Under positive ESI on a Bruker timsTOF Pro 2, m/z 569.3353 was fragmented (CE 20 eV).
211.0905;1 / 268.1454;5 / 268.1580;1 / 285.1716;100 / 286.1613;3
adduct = [2M+H]+
neutral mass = 284.1637
formula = C16H20N4O
fragments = 285.1716 C16H21N4O+; 268.1454 C16H18N3O+
groups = amide; primary amine; benzene ring; pyrazole
smiles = NCc1cccc(CCC(=O)N2CCc3[nH]ncc3C2)c1
name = 3-[3-(aminomethyl)phenyl]-1-{1H,4H,5H,6H,7H-pyrazolo[4,3-c]pyridin-5-yl}propan-1-one
